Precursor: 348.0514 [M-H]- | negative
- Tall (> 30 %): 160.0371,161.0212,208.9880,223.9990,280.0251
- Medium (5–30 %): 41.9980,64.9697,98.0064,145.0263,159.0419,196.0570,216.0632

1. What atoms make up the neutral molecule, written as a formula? C14H14F3NO4S
2. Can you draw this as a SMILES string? o1cccc1C(C)(O)CNS(=O)(=O)c1ccc(C(F)(F)F)cc1
3. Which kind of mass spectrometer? Orbitrap ID-X
4. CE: NCE 45%
